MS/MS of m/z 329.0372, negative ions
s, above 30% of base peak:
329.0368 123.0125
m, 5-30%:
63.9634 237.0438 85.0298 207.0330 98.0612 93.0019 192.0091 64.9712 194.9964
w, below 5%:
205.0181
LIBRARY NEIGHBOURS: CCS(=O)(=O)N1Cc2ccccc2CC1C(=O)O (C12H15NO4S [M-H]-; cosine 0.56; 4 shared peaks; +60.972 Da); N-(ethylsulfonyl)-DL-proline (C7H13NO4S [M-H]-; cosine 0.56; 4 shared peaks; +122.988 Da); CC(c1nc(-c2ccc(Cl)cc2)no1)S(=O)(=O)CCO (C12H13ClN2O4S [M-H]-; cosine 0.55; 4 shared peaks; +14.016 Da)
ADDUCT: [M-H]-
CANDIDATE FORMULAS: C13H15ClN2O4S (+1.1 ppm), C14H7F5N2O2 (+5.2 ppm), C12H4F2N8O2 (+5.9 ppm), C11H18Cl2FN2O2P (-6.7 ppm), C17H7ClN6 (+7.3 ppm); 106 CHNOPSFCl formulas within 10 ppm
FORMULA: C13H15ClN2O4S
PRECURSOR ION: C13H14ClN2O4S-
FRAGMENTS: 207.0330 C10H8ClN2O-; 205.0181 C10H6ClN2O-; 123.0125 C3H7O3S-; 93.0019 C2H5O2S-; 64.9712 HO2S-; 63.9634 O2S-
GROUPS: sulfone; alcohol; benzene ring; aryl chloride
SMILES: CC(c1nc(-c2ccc(Cl)cc2)no1)S(=O)(=O)CCCO
INSTRUMENT: Bruker timsTOF Pro 2
COLLISION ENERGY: 20/40/60 eV combined
CCS: 174.1
